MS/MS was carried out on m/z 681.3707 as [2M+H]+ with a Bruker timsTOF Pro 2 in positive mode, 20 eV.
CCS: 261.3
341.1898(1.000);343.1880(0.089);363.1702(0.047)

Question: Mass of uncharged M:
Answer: 340.1821
Question: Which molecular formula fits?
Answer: C17H28N2O3S
